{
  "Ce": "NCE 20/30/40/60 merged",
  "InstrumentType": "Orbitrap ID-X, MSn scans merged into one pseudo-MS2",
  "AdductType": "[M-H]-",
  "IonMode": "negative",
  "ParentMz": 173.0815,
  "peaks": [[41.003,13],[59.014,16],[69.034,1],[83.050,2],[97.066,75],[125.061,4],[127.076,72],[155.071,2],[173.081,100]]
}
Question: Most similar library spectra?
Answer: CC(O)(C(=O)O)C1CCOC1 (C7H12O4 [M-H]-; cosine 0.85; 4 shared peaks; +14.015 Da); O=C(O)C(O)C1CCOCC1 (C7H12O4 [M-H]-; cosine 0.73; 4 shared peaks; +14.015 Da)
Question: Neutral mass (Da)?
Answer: 174.0892
Question: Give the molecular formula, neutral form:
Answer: C8H14O4
Question: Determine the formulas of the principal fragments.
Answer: 127.076 C7H11O2-, 97.066 C6H9O-, 59.014 C2H3O2-
Question: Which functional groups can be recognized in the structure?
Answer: carboxylic acid, alcohol
Question: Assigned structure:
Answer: CC(O)(C(=O)O)C1CCOCC1
